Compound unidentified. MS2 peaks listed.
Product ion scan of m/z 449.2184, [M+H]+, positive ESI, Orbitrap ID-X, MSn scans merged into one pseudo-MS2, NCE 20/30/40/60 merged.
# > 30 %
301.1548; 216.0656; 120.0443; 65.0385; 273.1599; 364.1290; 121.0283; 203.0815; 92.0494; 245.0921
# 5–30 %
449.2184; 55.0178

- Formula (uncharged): C25H28N4O4
- Calculate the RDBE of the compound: 14
- Does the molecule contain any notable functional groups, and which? amide, methoxy, benzene ring, piperidine
- Candidate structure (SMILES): COc1ccccc1-c1noc(CCCC(=O)Nc2ccc(C(=O)N3CCCCC3)cc2)n1
- Putative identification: 4-[3-(2-methoxyphenyl)-1,2,4-oxadiazol-5-yl]-N-[4-(piperidin-1-ylcarbonyl)phenyl]butanamide
